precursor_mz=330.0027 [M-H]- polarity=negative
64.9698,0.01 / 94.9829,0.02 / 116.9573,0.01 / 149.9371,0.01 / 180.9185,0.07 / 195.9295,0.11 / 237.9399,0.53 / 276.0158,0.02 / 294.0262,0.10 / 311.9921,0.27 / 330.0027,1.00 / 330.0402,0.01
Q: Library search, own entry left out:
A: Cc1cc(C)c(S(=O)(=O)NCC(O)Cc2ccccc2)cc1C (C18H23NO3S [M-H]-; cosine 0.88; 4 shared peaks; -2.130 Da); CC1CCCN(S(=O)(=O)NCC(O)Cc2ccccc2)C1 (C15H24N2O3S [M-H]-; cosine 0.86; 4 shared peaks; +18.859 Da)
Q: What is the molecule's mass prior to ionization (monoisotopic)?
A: 331.0104
Q: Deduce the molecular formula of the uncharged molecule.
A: C13H14ClNO3S2
Q: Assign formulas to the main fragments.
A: 311.9921 C13H11ClNO2S2-, 237.9399 C6H5ClNO3S2-, 195.9295 C4H3ClNO2S2-
Q: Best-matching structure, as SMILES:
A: O=S(=O)(NCC(O)Cc1ccccc1)c1ccc(Cl)s1
Q: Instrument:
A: Orbitrap ID-X
Q: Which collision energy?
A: NCE 20%
